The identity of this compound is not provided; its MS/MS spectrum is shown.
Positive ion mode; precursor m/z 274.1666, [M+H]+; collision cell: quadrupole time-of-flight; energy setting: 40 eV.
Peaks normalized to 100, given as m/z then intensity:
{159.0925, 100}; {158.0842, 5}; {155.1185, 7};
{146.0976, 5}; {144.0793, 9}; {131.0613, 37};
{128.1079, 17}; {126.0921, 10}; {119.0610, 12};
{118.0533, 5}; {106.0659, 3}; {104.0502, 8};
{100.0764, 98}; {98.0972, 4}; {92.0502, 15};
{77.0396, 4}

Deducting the [M+H]+ adduct from the precursor gives 274.1666 - 1.0073 = 273.1593 Da.
Note: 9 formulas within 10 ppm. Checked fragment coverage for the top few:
C14H19N5O +1.3 ppm, 97%
C11H20FN5O2 -2.9 ppm, 49%
C12H24N3O2P -4.7 ppm, 49%
C13H23NO5 +6.2 ppm, 41%
Final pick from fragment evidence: C14H19N5O, at +1.3 ppm, RDBE 8.
MS2 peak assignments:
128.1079 C7H14NO+, loss of C7H6N4
126.0921 C7H12NO+, loss of C7H8N4
100.0764 C5H10NO+, loss of C9H10N4; methylene-morpholinium
98.0972 C6H12N+, loss of C8H8N4O
77.0396 C6H5+, loss of C8H15N5O; phenyl
Portions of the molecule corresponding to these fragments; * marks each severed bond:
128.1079 *CCCN1CCOCC1
126.0921 *CCCN1CCOCC1
100.0764 *CN1CCOCC1
77.0396 *c1ccccc1
Formula C14H19N5O - structure N1(CCCc2nnnn2-c2ccccc2)CCOCC1.
